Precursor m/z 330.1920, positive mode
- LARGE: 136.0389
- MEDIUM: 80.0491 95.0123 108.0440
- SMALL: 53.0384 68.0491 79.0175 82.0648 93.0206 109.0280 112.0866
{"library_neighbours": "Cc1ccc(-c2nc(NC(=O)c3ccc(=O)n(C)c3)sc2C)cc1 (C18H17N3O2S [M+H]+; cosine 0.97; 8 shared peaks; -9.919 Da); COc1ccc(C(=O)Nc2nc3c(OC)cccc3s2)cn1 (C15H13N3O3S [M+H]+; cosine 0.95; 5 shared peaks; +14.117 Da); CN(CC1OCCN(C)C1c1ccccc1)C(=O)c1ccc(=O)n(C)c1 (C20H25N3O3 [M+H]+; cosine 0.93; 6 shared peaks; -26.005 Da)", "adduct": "[M+H]+", "formula": "C17H23N5O2", "fragments": "136.0389 C7H6NO2+, 108.0440 C6H6NO+, 80.0491 C5H6N+", "rdbe": "9", "name": "2-METHOXY-5-[4-(4-PROPYL-4H-1,2,4-TRIAZOL-3-YL)PIPERIDINE-1-CARBONYL]PYRIDINE", "smiles": "CCCn1cnnc1C1CCN(C(=O)c2ccc(OC)nc2)CC1", "instrument": "Orbitrap ID-X", "collision_energy": "60% (normalized)"}
